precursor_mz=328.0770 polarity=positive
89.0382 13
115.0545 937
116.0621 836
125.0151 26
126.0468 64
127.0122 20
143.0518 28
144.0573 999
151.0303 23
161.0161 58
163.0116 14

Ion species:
[M+H]+
Formula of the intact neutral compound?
C15H18ClNO3S
Proposed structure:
O=C(NC1CCS(=O)(=O)CC1)C1CC1c1ccc(Cl)cc1
Name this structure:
2-(4-chlorophenyl)-N-(1,1-dioxo-1lambda6-thian-4-yl)cyclopropane-1-carboxamide
Instrument:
Bruker timsTOF Pro 2
CE:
60 eV
Collision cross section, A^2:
181.4
